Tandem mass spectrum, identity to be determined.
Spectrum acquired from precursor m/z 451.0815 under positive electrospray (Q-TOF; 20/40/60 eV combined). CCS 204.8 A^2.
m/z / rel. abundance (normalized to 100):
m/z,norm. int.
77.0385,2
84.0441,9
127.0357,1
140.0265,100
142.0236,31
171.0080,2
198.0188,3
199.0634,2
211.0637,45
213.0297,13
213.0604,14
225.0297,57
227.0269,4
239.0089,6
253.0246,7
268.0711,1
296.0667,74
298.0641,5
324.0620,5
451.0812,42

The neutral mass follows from [M+H]+ as 451.0815 - 1.0073 = 450.0742 Da.
With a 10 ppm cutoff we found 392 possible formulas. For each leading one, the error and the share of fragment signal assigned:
C19H16ClFN4O6 0.0 ppm, 100%
C20H14N6O5S -0.9 ppm, 100%
C20H17ClF2N4O2S +3.0 ppm, 100%
Same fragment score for C20H17ClF2N4O2S and C20H14N6O5S; reported formula C20H17ClF2N4O2S (error +3.0 ppm, RDBE 13).
Annotated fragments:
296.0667 C13H12F2N3OS+, loss of C7H6ClNO
225.0297 C10H7F2N2S+, loss of C10H11ClN2O2
213.0297 C9H7F2N2S+, loss of C11H11ClN2O2
211.0637 C10H12ClN2O+, loss of C10H6F2N2OS
198.0188 C9H6F2NS+, loss of C11H12ClN3O2
84.0441 C4H6NO+, loss of C16H12ClF2N3OS
Hence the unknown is CN(CC(=O)Nc1nc(-c2ccc(F)c(F)c2)cs1)CC(=O)Nc1ccccc1Cl, corresponding to C20H17ClF2N4O2S.
